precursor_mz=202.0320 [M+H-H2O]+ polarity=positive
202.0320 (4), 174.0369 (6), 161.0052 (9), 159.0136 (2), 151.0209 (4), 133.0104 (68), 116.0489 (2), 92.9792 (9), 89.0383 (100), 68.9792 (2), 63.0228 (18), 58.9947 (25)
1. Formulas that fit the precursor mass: C11H9NO2S (-0.5 ppm), C9H3F2N5 (-1.7 ppm), C6H10ClN5S (+3.4 ppm), C8H7F2NO4 (+4.4 ppm), C6H12F3NS2 (-4.7 ppm); 6 CHNOPSFCl formulas within 5 ppm
2. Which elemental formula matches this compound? C11H9NO2S
3. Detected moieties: carboxylic acid; benzene ring; thiazole
4. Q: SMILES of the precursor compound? Cc1nc(C(=O)O)c(-c2ccccc2)s1
5. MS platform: Orbitrap ID-X, MSn scans merged into one pseudo-MS2
6. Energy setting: stepped or merged NCE 20/40/45/60
